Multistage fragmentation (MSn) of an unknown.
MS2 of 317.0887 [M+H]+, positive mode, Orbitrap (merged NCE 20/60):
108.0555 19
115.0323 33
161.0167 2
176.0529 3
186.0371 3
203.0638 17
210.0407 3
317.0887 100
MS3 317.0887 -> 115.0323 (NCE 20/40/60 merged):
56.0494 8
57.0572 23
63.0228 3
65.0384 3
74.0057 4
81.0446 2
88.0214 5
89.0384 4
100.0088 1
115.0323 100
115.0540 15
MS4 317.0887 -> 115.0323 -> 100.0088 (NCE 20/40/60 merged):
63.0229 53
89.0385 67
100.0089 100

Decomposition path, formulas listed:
C15H17N4S2+ -(C11H10N2S)-> C4H7N2S+ -(CH3)-> C3H4N2S+
Which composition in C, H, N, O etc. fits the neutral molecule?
C15H16N4S2
Q: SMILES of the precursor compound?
Cn1ccnc1Sc1ncnc2sc3c(c12)CCCCC3
